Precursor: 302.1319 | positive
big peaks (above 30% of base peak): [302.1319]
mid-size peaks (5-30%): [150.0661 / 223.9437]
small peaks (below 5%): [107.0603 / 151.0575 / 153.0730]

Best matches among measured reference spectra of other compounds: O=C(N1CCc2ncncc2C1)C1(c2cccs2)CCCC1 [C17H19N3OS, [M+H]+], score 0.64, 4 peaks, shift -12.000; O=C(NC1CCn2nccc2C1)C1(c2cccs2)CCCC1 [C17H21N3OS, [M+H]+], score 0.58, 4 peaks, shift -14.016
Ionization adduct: [M+H]+
Formulas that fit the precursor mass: C16H19N3OS (-0.9 ppm), C10H18F3N3O4 (-1.1 ppm), C18H20ClNO (+4.3 ppm); 15 CHNOPSFCl formulas within 5 ppm
Which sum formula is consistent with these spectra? C16H19N3OS
Give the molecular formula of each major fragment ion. 151.0575 C9H11S+; 150.0661 C7H8N3O+; 107.0603 C6H7N2+
Elucidated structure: C1CCC(C(=O)NCCc2cncnc2)(c2cccs2)C1
Instrument: Orbitrap ID-X
Collision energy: NCE 15%
